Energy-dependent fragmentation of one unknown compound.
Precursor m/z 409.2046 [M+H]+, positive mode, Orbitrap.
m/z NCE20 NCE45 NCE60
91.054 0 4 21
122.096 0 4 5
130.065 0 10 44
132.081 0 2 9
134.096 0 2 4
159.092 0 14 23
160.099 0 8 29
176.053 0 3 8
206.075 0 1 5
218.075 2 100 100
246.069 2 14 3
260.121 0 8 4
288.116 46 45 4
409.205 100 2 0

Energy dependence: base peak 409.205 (C23H29N4OS+) at low CE -> 218.075 (C11H12N3S+) at high CE.
Identify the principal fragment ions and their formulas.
288.116 C15H18N3OS+, 246.069 C12H12N3OS+, 218.075 C11H12N3S+, 130.065 C9H8N+, 91.054 C7H7+
So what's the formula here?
C23H28N4OS
Name:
N-(2,6-dimethylphenyl)-2-{[5-(2-phenylethyl)-4-propyl-4H-1,2,4-triazol-3-yl]sulfanyl}acetamide
Annotation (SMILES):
CCCn1c(CCc2ccccc2)nnc1SCC(=O)Nc1c(C)cccc1C
